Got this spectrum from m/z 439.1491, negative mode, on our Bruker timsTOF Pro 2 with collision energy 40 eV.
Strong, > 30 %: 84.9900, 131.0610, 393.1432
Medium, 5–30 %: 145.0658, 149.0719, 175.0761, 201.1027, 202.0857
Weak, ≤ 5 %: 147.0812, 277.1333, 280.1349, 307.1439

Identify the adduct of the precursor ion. [M+HCOO]-
Formula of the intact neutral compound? C20H21F3N2O3
Double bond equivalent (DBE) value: 10
Candidate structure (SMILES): O=C(CCc1ccncc1)NC1(c2cccc(OC(F)(F)F)c2)CCOCC1
What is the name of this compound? 3-(pyridin-4-yl)-N-{4-[3-(trifluoromethoxy)phenyl]oxan-4-yl}propanamide
